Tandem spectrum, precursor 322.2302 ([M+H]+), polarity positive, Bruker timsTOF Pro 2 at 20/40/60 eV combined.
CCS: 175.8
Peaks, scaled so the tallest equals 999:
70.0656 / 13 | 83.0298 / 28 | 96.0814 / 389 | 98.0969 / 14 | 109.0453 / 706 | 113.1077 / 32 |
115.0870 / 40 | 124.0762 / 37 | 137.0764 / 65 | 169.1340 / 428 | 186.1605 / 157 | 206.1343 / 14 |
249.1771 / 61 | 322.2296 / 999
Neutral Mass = 321.2216
Formula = C18H28FN3O
Groups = amide, secondary amine, tertiary amine, benzene ring, piperidine, aryl fluoride
Smiles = CCC(NC1CCN(CC(=O)N(C)C)CC1)c1ccccc1F
Name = 2-(4-{[1-(2-fluorophenyl)propyl]amino}piperidin-1-yl)-N,N-dimethylacetamide
